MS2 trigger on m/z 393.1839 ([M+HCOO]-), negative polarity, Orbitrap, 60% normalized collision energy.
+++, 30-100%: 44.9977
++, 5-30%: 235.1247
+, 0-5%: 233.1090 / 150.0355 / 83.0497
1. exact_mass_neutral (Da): 348.1849
2. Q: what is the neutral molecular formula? C19H25FN2O3
3. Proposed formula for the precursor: C20H26FN2O5-
4. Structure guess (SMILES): C(=O)(NCc1ccc(F)cc1)C1CCN(C(=O)C2(O)CCCC2)CC1
